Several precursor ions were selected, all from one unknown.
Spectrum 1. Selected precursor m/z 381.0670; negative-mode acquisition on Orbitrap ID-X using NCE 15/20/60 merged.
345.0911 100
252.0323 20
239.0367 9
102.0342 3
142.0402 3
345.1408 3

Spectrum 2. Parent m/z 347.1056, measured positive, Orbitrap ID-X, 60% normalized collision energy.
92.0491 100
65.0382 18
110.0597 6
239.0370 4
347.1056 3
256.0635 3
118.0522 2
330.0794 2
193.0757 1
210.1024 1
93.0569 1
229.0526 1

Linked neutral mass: 346.0976 from 381.0670 as [M+Cl]-; 346.0983 from 347.1056 as [M+H]+
Formula	C20H15ClN4
Fragments	from the [M+H]+ precursor, 239.0370 C14H8ClN2+; 92.0491 C6H6N+
Smiles	Clc1ccc(-c2nc(NCc3cccnc3)c3ccccc3n2)cc1
